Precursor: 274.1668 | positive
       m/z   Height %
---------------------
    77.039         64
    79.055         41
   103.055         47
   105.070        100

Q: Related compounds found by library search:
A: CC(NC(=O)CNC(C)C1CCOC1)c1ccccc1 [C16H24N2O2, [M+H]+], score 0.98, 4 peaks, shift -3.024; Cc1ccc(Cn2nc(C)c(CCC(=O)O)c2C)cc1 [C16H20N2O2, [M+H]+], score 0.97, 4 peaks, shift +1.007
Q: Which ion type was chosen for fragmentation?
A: [M+H]+
Q: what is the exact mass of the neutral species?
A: 273.1590
Q: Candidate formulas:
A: C14H19N5O (+2.1 ppm), C11H20FN5O2 (-2.1 ppm), C13H23NO5 (+7.0 ppm); 9 CHNOPSFCl formulas within 10 ppm
Q: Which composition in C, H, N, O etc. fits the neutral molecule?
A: C14H19N5O
Q: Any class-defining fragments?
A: 77.039 = phenyl
Q: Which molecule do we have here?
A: 2-[4-({methyl[(1R)-1-phenylethyl]amino}methyl)-1H-1,2,3-triazol-1-yl]acetamide
Q: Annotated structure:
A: CC(c1ccccc1)N(C)Cc1cn(CC(N)=O)nn1
Q: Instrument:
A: Bruker timsTOF Pro 2
Q: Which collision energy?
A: 60 eV
Q: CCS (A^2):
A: 166.3
